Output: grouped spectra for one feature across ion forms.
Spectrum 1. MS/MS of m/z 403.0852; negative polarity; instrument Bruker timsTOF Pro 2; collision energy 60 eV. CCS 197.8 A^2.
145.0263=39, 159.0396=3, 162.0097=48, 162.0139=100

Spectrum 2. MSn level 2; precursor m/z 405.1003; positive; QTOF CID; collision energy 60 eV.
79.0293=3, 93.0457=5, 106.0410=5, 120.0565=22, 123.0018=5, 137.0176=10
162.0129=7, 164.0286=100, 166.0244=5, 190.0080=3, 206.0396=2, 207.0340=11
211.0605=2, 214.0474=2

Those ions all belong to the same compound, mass 404.0925 from 403.0852 as [M-H]-, 404.0930 from 405.1003 as [M+H]+.
1. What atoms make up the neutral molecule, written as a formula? C19H15F3N4OS
2. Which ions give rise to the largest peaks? from the [M-H]- precursor, 145.0263 C7H4F3-
3. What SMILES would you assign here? FC(F)(F)c1cccc(C2(NC(=O)c3cnc(-c4ncccn4)s3)CCC2)c1
